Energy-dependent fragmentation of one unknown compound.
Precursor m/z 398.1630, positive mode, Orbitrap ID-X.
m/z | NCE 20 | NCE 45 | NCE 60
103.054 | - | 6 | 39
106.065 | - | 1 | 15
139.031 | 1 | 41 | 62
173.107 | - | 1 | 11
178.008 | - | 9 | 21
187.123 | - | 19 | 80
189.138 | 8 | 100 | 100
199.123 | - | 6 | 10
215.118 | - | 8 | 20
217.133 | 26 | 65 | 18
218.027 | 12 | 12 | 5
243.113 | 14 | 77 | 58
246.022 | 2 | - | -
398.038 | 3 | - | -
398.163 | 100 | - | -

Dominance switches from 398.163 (C22H25ClN3O2+) to 189.138 (C12H17N2+) across the collision energy range.
- Note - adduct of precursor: [M+H]+
- Annotated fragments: 243.113 C14H15N2O2+, 217.133 C13H17N2O+, 215.118 C13H15N2O+, 189.138 C12H17N2+, 187.123 C12H15N2+, 173.107 C11H13N2+, 139.031 C8H8Cl+, 106.065 C7H8N+
- Top-ranked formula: C22H24ClN3O2
- Name: N-[2-(4-CHLOROPHENYL)ETHYL]-5-METHYL-6-OXO-5H,6H,6AH,7H,8H,9H,10H-PYRIDO[1,2-A]QUINOXALINE-3-CARBOXAMIDE
- Report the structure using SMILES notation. N(CCc1ccc(Cl)cc1)C(=O)c1ccc2c(c1)N(C)C(=O)C1CCCCN21
